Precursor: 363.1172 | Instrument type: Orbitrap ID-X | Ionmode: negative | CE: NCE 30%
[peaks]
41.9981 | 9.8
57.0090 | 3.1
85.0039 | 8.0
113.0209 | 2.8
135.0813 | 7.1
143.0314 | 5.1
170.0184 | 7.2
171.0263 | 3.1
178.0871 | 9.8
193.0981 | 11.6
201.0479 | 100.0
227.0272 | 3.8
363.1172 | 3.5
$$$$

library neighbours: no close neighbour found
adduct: [M-H]-
neutral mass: 364.1235
formula: C18H18F2N2O4
diagnostic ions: 41.9981 = cyanate
class: Phenylacetamides
groups: amide, phenol, alcohol, benzene ring, aryl fluoride
smiles: CCc1c(C(=O)NNC(=O)C(O)c2cc(F)cc(F)c2)ccc(O)c1C
